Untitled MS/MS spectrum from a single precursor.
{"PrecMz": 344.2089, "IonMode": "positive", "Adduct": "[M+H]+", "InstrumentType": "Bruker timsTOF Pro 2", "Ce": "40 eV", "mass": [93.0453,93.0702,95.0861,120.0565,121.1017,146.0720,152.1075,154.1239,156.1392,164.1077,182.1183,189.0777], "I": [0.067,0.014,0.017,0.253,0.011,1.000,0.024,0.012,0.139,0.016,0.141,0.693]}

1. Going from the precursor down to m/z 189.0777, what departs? C9H17NO
2. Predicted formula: C18H25N5O2
3. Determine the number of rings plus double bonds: 9
4. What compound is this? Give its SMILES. CC(NC(=O)N1CCC(C2CCOCC2)C1)c1nnc2ccccn12
